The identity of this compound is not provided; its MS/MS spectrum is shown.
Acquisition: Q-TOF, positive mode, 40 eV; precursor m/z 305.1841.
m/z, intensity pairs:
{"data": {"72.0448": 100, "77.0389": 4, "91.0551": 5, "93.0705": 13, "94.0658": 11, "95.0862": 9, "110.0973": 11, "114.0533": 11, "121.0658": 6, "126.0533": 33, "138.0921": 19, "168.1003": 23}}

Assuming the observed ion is [M+H]+, M is 305.1841 - 1.0073 = 304.1768 Da.
formula_candidates=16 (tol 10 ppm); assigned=C15H23F3N2O; error=+1.9 ppm; rdbe=4
Here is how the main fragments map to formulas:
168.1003 C7H13F3N+, loss of C8H11NO
138.0921 C8H12NO+, loss of C7H12F3N
126.0533 C4H7F3N+, loss of C11H17NO
114.0533 C3H7F3N+, loss of C12H17NO
110.0973 C7H12N+, loss of C8H12F3NO
95.0862 C7H11+, loss of C8H13F3N2O
72.0448 C3H6NO+, loss of C12H18F3N
Substructures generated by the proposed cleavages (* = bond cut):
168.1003 *N(CCC(F)(F)F)CC1CC1
138.0921 *C(=O)C1C2CCC(C2)C1N
126.0533 *CN(*)CCC(F)(F)F
114.0533 *N(*)CCC(F)(F)F
Note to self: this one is C1C2CCC1C(C(=O)N(CCC(F)(F)F)CC1CC1)C2N, C15H23F3N2O.
Configuration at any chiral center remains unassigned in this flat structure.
